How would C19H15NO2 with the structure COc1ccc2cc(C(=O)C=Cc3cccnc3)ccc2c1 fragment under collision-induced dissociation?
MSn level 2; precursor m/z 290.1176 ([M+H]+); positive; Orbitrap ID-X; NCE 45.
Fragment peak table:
	104.050 -- 0.310 C7H6N+
	132.045 -- 1.000 C8H6NO+
	229.089 -- 0.154 C17H11N+
	246.092 -- 0.226 C17H12NO+
	247.100 -- 0.332 C17H13NO+
	260.108 -- 0.125 C18H14NO+
	275.095 -- 0.125 C18H13NO2+
	290.119 -- 0.172 C19H16NO2+
